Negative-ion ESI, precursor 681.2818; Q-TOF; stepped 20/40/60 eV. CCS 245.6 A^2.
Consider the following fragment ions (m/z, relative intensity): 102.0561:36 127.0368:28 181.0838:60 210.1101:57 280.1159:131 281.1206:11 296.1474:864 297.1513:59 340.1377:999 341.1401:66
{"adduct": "[2M-H]-", "precursor_ion": "C34H41F4N2O8-", "fragments": "280.1159 C15H16F2NO2-; 210.1101 C12H14F2N-; 181.0838 C11H11F2-", "formula": "C17H21F2NO4", "groups": "carboxylic acid, amide, methoxy, benzene ring, piperidine, aryl fluoride", "smiles": "COC(C)(C(=O)O)C(=O)N1CCC(Cc2ccc(F)c(F)c2)CC1", "name": "3-{4-[(3,4-difluorophenyl)methyl]piperidin-1-yl}-2-methoxy-2-methyl-3-oxopropanoic acid"}
